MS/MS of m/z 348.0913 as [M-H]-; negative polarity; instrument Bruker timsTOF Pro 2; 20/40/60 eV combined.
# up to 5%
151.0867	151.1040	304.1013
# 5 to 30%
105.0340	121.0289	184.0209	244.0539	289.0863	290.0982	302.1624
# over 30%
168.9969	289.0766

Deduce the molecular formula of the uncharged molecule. C17H19NO5S
Give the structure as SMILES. CCN(c1ccccc1)S(=O)(=O)c1cc(CC(=O)O)ccc1OC
